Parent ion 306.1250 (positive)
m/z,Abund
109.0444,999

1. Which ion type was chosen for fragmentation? [M+H]+
2. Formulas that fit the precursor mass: C15H16FN3O3 (+0.5 ppm), C17H20ClNO2 (-1.7 ppm), C11H20F4NO2P (+3.1 ppm), C12H17F2N3O4 (-3.2 ppm), C9H17FN7O2P (+3.9 ppm); 21 CHNOPSFCl formulas within 5 ppm
3. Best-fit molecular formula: C15H16FN3O3
4. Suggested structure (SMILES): CCOC(=O)c1cc(C(=O)NCc2cccc(F)c2)nn1C
5. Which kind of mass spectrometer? Orbitrap ID-X
6. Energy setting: NCE 20
